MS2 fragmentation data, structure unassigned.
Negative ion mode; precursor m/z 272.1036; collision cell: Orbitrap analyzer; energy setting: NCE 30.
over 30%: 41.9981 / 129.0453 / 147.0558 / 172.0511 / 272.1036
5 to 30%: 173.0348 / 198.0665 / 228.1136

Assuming [M-H]-, what neutral mass results? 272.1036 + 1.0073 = 273.1109 Da.
For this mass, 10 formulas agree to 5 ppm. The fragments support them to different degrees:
C14H15N3O3 -1.7 ppm, 100%
C8H16N7O2P +2.1 ppm, 86%
C7H21ClN5O2P -4.6 ppm, 73%
The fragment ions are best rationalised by C14H15N3O3 (delta -1.7 ppm, RDBE 9).
Fragment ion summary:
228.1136 C13H14N3O-, loss of carbon dioxide (CO2)
198.0665 C11H8N3O-, loss of C3H6O2
172.0511 C9H6N3O-, loss of C5H8O2
129.0453 C8H5N2-, loss of C6H9NO3
41.9981 CNO-, loss of C13H14N2O2; cyanate
What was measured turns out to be C(CCC(=O)O)CNC(=O)c1ccc2nccnc2c1, i.e. C14H15N3O3.
